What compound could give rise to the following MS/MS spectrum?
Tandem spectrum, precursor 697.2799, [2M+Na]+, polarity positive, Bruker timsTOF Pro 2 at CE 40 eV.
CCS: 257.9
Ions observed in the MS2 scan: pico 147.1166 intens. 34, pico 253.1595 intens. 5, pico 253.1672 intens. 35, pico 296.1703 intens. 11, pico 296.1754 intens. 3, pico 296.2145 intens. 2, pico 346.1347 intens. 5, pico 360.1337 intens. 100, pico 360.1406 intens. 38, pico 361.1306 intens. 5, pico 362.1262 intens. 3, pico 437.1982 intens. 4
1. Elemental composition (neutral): C16H23N3O3S
2. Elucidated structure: CCCn1c(O)nnc1S(=O)(=O)Cc1ccc(C(C)(C)C)cc1
